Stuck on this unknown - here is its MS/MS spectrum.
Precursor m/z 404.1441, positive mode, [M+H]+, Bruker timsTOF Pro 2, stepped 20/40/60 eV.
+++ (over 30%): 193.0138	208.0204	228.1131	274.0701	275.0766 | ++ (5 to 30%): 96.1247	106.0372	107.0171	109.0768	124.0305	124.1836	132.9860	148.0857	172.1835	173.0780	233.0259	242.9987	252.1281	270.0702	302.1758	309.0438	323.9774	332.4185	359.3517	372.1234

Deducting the [M+H]+ adduct from the precursor gives 404.1441 - 1.0073 = 403.1368 Da.
Of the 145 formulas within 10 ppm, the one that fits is C20H22FN3O3S (+0.6 ppm, RDBE 11).
Proposed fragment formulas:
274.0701 C15H13FNOS+, loss of C5H10N2O2
148.0857 C8H10N3+, loss of C12H13FO3S
Annotated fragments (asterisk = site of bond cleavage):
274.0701 *Cc1c(C(=O)N2CCCCC2*)sc2cccc(F)c12
Pretty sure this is 2-(5-ethyl-1,2,4-oxadiazol-3-yl)-1-[4-fluoro-3-(methoxymethyl)-1-benzothiophene-2-carbonyl]piperidine, C20H22FN3O3S, SMILES CCc1nc(C2CCCCN2C(=O)c2sc3cccc(F)c3c2COC)no1.
